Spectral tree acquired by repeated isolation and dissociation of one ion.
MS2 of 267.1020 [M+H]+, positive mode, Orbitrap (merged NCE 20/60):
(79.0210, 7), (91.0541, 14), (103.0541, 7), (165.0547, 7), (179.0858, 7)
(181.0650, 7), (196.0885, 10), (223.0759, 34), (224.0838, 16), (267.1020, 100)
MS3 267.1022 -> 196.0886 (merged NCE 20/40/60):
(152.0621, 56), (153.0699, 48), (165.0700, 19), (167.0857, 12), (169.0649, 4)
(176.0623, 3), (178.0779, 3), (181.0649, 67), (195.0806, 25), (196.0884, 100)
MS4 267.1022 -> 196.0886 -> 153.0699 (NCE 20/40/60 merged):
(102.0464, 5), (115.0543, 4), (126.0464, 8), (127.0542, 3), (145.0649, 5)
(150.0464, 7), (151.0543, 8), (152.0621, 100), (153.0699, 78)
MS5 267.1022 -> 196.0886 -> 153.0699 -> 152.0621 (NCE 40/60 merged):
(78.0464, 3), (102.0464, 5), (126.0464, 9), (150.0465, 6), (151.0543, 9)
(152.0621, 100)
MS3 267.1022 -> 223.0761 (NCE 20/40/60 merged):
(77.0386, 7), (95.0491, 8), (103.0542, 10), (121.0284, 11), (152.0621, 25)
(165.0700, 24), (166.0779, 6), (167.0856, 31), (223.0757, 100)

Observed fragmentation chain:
C17H15O3+ -(C2H4O)-> C15H11O2+
1. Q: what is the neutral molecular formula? C17H14O3
2. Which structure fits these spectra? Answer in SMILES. COc1cc(C)c2c(=O)c(-c3ccccc3)coc2c1
3. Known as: 5-Methyl-7-methoxyisoflavone
